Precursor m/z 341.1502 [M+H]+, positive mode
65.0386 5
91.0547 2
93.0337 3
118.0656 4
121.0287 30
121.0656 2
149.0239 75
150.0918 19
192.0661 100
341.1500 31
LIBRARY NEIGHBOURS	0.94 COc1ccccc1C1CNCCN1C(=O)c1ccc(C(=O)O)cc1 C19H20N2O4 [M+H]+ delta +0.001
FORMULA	C19H20N2O4
FRAGMENTS	192.0661 C10H10NO3+; 149.0239 C8H5O3+; 121.0287 C7H5O2+
GROUPS	carboxylic acid, amide, methoxy, secondary amine, benzene ring, piperazine
SMILES	COc1ccccc1C1CNCCN1C(=O)c1cccc(C(=O)O)c1
INSTRUMENT	Bruker timsTOF Pro 2
COLLISION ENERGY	stepped 20/40/60 eV
CCS	183.3
